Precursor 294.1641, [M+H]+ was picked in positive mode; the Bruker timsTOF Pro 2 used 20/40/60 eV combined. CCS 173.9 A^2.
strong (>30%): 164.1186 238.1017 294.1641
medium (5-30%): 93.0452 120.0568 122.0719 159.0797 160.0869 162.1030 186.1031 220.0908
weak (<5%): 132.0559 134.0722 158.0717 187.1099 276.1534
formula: C15H23N3OS
groups: amide; aniline nitrogen; thioether; pyridine; pyrrolidine
smiles: CC(C)(C)SCC(=O)Nc1cccnc1N1CCCC1
